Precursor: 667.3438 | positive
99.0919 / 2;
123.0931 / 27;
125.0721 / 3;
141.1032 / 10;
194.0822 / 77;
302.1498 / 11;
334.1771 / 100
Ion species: [2M+H]+
Neutral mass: 333.1689
Which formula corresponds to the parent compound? C17H23N3O4
Predicted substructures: ester; amide; lactam; methoxy; pyrrolidine
Annotated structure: CCc1[nH]c(C(=O)N2C3CCC2CC(=O)NC3)c(C)c1C(=O)OC
MS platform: Bruker timsTOF Pro 2
Collision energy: 20/40/60 eV combined
CCS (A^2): 236.7
